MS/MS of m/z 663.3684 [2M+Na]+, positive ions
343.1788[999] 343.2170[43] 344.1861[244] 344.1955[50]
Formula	C18H25FN2O2
Fragments	343.1788 C18H25FN2NaO2+
Instrument	Bruker timsTOF Pro 2
Collision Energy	40 eV
Ccs	259.9
